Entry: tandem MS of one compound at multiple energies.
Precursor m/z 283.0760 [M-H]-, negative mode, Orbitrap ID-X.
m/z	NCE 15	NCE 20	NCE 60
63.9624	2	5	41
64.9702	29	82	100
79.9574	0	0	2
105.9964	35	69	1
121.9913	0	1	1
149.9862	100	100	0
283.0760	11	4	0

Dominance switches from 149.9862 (C3H4NO4S-) to 64.9702 (HO2S-) across the collision energy range.
1. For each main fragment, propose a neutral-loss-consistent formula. 149.9862 C3H4NO4S-, 105.9964 C2H4NO2S-, 64.9702 HO2S-, 63.9624 O2S-
2. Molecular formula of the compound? C12H16N2O4S
3. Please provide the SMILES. CC(NS(=O)(=O)N1CCc2ccccc2C1)C(=O)O
